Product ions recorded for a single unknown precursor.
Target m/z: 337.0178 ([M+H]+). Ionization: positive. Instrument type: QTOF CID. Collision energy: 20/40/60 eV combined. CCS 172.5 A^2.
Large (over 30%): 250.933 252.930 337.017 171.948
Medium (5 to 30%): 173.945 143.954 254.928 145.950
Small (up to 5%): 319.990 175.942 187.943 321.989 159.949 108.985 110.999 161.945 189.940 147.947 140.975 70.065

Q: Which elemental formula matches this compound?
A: C12H14Cl2N2O3S
Q: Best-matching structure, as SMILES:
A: CS(=O)(=O)c1cc(C(=O)N2CCC(N)C2)c(Cl)cc1Cl
Q: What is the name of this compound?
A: (3R)-1-(2,4-dichloro-5-methanesulfonylbenzoyl)pyrrolidin-3-amine
